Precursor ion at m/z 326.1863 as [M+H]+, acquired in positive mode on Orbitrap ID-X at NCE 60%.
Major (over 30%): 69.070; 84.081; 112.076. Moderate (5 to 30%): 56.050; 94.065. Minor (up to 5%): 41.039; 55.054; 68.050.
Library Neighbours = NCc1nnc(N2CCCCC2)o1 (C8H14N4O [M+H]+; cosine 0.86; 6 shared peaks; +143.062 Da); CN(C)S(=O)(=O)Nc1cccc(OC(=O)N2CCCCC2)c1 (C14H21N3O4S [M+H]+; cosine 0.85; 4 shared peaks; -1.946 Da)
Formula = C19H23N3O2
Fragments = 112.076 C6H10NO+, 94.065 C6H8N+, 84.081 C5H10N+, 69.070 C5H9+, 56.050 C3H6N+
Diagnostic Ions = 84.081 = tetrahydropyridinium (piperidine type)
Smiles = O=C(C1CCCC1)N1CCC(c2noc(-c3ccccc3)n2)CC1
Name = 1-CYCLOPENTANECARBONYL-4-(5-PHENYL-1,2,4-OXADIAZOL-3-YL)PIPERIDINE
